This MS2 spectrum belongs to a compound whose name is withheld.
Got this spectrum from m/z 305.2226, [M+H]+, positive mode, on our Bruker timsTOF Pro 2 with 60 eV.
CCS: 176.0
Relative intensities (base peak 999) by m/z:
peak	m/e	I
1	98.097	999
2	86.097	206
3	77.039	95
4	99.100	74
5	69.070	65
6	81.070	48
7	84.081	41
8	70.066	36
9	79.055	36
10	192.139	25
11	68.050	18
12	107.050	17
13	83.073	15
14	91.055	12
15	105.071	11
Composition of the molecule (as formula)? C18H28N2O2. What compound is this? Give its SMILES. CC(C)CC(N)C(=O)N1CCC(COc2ccccc2)CC1.
